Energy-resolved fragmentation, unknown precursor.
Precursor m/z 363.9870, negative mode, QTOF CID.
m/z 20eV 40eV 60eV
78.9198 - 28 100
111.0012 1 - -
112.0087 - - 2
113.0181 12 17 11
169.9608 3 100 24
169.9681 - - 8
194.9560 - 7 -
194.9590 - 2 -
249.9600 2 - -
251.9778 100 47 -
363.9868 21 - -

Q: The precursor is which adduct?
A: [M-H]-
Q: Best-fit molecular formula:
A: C13H12BrN5OS
Q: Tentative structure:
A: Cc1cn2nc(NCC(=O)Nc3ccc(Br)cc3)sc2n1
